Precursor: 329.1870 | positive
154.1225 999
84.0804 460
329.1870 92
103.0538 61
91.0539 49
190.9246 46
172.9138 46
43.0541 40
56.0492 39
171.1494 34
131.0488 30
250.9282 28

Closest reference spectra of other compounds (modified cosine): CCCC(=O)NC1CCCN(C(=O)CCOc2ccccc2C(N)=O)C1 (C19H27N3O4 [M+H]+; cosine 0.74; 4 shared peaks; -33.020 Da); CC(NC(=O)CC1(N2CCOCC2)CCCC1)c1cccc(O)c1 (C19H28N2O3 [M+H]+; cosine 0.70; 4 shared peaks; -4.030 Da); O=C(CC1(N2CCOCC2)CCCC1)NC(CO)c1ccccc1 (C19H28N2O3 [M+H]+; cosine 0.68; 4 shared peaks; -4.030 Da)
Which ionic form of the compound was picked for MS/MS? [M+H-H2O]+
Which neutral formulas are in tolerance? C9H27FN8O3S (-2.3 ppm), C19H26N2O4 (+3.0 ppm), C17H23FN6O (-4.2 ppm); 20 CHNOPSFCl formulas within 5 ppm
Q: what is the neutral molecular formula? C19H26N2O4
Key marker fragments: 91.0539 = benzyl/tropylium; 84.0804 = tetrahydropyridinium (piperidine type)
SMILES: CC(C)C(=O)NC1CCCN(C(=O)CCc2ccccc2C(=O)O)C1
MS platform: Orbitrap ID-X
Collision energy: NCE 20/30/60 merged
